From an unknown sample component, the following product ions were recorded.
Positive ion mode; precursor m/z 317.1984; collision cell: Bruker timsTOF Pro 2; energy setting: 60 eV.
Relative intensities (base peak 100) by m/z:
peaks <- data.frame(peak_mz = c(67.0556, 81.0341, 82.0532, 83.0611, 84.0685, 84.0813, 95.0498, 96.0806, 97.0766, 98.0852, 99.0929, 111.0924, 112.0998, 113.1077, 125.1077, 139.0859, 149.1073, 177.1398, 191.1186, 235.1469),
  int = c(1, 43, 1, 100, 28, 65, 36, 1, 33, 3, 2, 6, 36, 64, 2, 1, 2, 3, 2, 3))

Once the [M+H]+ adduct is accounted for, M = 317.1984 - 1.0073 = 316.1911 Da.
Formula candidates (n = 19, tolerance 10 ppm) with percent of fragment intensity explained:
C14H25FN4O3 +0.2 ppm, 100%
C15H29N2O3P -1.4 ppm, 100%
C17H24N4O2 +3.8 ppm, 100%
C14H28N4O2S -6.9 ppm, 99%
Tied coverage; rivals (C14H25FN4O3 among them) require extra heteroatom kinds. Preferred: C17H24N4O2, +3.8 ppm, RDBE 8.
Taking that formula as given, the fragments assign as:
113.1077 C6H13N2+, loss of C11H12N2O2
112.0998 C6H12N2+, loss of C11H13N2O2
97.0766 C5H9N2+, loss of C12H16N2O2
95.0498 C6H7O+, loss of C11H18N4O
84.0813 C5H10N+, loss of C12H15N3O2
83.0611 C4H7N2+, loss of C13H18N2O2
81.0341 C5H5O+, loss of C12H20N4O
Substructures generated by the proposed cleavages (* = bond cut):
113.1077 *C1CN(*)CCN1CC
112.0998 *C1CN(*)CCN1CC
97.0766 *C(*)c1nccn1C
95.0498 *CCc1ccoc1
This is 1-[4-ethyl-3-(1-methyl-1H-imidazol-2-yl)piperazin-1-yl]-3-(furan-3-yl)propan-1-one (C17H24N4O2): CCN1CCN(C(=O)CCc2ccoc2)CC1c1nccn1C
